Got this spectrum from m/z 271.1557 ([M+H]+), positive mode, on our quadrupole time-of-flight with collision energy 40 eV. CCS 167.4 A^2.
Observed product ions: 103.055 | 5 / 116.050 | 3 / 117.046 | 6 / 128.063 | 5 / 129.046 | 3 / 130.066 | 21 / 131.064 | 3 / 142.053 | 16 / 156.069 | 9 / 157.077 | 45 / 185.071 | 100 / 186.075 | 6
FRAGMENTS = 185.071 C11H9N2O+, 157.077 C10H9N2+, 156.069 C10H8N2+, 142.053 C9H6N2+, 130.066 C9H8N+, 116.050 C8H6N+
FORMULA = C15H18N4O
SMILES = Cc1cnn(-c2ccc(C(=O)N3CCC(N)C3)cc2)c1
NAME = (3R)-1-[4-(4-methyl-1H-pyrazol-1-yl)benzoyl]pyrrolidin-3-amine
